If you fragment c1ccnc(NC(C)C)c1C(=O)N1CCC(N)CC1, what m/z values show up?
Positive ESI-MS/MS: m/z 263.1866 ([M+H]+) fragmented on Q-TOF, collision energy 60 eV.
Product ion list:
strong (>30%): 93.0451 [C5H5N2+] 145.0763 [C9H9N2+]
medium (5-30%): 77.0395 78.0343 [C5H4N+] 91.0548 103.0298 [C6H3N2+] 104.0502 [C7H6N+] 117.0577 [C8H7N+] 118.0654 [C8H8N+] 121.0401 [C6H5N2O+] 123.0556 [C6H7N2O+] 144.0685 [C9H8N2+]
weak (<5%): 66.0347 [C4H4N+] 95.0609 [C5H7N2+] 128.0504
